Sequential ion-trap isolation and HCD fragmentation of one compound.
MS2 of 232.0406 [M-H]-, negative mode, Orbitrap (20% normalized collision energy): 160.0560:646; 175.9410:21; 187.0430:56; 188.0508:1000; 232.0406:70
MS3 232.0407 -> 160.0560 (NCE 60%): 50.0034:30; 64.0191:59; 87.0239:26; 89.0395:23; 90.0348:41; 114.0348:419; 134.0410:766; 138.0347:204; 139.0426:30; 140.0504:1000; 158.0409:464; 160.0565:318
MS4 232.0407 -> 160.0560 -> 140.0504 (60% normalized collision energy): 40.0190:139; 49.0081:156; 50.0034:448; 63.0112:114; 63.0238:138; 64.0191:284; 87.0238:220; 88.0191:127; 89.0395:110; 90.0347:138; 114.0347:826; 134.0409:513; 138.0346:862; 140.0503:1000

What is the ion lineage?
C12H7FNO3- -(C2O3)-> C10H7FN- -(FH)-> C10H6N-
- Formula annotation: C12H8FNO3
- Which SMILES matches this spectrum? O=C(O)c1ccc(=O)n(-c2ccc(F)cc2)c1
